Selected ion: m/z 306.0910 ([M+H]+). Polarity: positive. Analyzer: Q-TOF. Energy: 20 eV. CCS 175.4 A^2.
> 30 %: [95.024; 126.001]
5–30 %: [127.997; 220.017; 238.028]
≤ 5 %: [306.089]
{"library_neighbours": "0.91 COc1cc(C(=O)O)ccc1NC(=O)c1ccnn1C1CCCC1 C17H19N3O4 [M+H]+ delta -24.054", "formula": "C14H15N3O3S", "smiles": "C1CCC1Cn1nccc1C(=O)Nc1cc(C(=O)O)cs1"}
